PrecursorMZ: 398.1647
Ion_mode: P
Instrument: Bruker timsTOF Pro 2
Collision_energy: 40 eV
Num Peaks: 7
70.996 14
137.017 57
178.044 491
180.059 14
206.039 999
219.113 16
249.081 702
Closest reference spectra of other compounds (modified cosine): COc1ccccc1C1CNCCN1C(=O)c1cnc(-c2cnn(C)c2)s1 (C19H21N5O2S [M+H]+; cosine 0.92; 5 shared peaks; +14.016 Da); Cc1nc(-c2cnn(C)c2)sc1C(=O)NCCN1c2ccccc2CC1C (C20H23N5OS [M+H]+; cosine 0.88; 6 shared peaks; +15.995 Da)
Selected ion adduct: [M+H]+
Formula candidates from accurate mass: C20H23N5O2S (+0.4 ppm), C13H26F3NO9 (+3.7 ppm), C25H20FN3O (-4.1 ppm); 108 CHNOPSFCl formulas within 10 ppm
From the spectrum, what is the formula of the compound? C20H23N5O2S
What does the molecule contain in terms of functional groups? amide; methoxy; secondary amine; benzene ring; piperazine; pyrazole; thiazole
Report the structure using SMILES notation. c1cccc(C2CNCCN2C(=O)c2sc(-c3cnn(C)c3)nc2C)c1OC
